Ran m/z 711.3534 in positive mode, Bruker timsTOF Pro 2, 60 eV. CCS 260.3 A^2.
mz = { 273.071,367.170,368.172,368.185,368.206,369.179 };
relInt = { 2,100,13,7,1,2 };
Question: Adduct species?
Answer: [2M+Na]+
Question: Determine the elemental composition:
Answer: C16H23F3N4O
